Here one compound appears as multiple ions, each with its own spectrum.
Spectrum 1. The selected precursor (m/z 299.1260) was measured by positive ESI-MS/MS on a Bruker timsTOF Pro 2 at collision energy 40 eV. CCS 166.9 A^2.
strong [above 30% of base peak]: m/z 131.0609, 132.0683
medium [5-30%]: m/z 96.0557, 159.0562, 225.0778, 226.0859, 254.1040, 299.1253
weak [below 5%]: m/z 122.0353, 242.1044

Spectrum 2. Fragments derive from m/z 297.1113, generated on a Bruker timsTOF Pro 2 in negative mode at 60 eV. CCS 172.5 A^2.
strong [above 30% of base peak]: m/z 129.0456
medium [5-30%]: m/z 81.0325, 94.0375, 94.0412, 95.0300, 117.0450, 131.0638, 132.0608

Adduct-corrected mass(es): 298.1187 from 299.1260 as [M+H]+, 298.1186 from 297.1113 as [M-H]-.
{"formula": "C14H14N6O2", "fragments": "from the [M-H]- precursor, 131.0638 C8H7N2-, 94.0412 C4H4N3-", "smiles": "NC(=O)Cn1cc(NC(=O)Cc2c[nH]c3cnccc23)cn1", "name": "N-[1-(carbamoylmethyl)-1H-pyrazol-4-yl]-2-{1H-pyrrolo[2,3-c]pyridin-3-yl}acetamide"}
